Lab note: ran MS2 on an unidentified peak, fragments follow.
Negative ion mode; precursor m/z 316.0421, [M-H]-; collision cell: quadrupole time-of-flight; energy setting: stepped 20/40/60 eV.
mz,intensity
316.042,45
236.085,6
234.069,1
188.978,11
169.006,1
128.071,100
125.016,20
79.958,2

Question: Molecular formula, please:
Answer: C13H16ClNO4S
Question: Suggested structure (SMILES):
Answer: CC1CCC(C(=O)O)N1S(=O)(=O)Cc1ccccc1Cl
